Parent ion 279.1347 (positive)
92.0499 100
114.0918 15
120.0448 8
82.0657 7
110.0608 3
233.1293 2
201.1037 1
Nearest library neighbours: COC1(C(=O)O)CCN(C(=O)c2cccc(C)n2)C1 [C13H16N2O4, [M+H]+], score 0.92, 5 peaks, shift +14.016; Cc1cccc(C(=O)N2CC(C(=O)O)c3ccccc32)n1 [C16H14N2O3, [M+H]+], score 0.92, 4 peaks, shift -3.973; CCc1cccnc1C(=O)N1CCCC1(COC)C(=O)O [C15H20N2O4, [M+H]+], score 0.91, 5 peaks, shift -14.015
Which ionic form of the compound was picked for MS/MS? [M+H]+
Determine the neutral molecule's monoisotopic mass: 278.1267
Candidate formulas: C15H14N6 (-2.1 ppm), C14H18N2O4 (+2.8 ppm), C12H23O5P (-3.2 ppm), C12H15FN6O (-6.2 ppm); 20 CHNOPSFCl formulas within 10 ppm
Determine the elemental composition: C14H18N2O4
Assigned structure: COCC1(C(=O)O)CCCN1C(=O)c1ncccc1C
Instrument: Bruker timsTOF Pro 2
Collision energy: 40 eV
Collision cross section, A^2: 153.9
